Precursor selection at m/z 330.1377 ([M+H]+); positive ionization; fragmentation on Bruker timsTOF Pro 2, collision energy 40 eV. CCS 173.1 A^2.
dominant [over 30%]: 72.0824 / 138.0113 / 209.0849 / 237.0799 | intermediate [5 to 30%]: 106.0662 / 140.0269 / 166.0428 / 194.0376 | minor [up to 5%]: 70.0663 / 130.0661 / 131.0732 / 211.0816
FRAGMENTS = 237.0799 C12H14ClN2O+, 209.0849 C11H14ClN2+, 72.0824 C4H10N+
FORMULA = C18H20ClN3O
GROUPS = lactam, tertiary amine, benzene ring, pyridine, aryl chloride
SMILES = CN(CCc1ccncc1)C1CCN(c2ccccc2Cl)C1=O
